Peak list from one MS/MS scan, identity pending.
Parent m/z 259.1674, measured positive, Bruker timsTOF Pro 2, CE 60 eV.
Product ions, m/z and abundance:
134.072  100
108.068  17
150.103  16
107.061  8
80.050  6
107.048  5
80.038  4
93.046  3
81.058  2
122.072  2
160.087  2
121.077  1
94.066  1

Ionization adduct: [M+H]+. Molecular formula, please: C13H18N6. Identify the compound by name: 4-[3-(5-methyl-1H-1,2,4-triazol-3-yl)azetidin-1-yl]-6-(propan-2-yl)pyrimidine. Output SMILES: Cc1nc(C2CN(c3cc(C(C)C)ncn3)C2)n[nH]1.
